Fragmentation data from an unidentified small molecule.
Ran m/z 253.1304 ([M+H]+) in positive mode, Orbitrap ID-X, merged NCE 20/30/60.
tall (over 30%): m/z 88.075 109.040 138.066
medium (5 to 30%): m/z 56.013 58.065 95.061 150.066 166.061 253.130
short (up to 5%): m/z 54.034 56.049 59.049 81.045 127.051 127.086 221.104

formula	C11H16N4O3
smiles	COCCN1CN(C(=O)c2ccnn2C)CC1=O
